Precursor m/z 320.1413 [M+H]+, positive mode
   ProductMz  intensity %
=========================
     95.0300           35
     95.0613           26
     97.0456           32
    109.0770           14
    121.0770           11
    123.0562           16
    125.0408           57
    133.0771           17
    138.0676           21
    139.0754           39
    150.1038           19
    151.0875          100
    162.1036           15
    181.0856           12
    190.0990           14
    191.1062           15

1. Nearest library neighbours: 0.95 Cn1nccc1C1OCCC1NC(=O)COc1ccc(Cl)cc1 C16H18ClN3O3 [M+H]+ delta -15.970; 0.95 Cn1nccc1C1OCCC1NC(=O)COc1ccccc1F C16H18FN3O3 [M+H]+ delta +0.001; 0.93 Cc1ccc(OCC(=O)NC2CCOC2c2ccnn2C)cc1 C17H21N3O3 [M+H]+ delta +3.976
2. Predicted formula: C16H18FN3O3
3. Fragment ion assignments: 125.0408 C7H6FO+; 97.0456 C6H6F+; 95.0300 C6H4F+
4. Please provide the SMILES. Cn1nccc1C1OCCC1NC(=O)COc1ccc(F)cc1
5. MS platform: Bruker timsTOF Pro 2
6. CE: 40 eV
7. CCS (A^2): 177.8
